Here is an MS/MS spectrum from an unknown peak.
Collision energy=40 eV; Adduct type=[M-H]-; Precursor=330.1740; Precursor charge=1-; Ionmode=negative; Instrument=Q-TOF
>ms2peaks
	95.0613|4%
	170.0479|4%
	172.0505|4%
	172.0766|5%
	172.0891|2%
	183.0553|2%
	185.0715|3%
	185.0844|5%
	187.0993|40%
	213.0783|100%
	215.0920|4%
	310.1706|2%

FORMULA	C17H22FN5O
GROUPS	urea; pyridine; piperidine; pyrazole
SMILES	Cc1cc(C)n(-c2ccc(NC(=O)N3CCCC(C)(F)C3)cn2)n1
